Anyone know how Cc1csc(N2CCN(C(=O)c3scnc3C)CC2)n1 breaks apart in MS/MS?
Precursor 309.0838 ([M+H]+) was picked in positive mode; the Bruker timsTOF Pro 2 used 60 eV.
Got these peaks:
strong (>30%): 126.0013 98.0063 70.9950
medium (5-30%): 127.9965
CCS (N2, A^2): 169.9
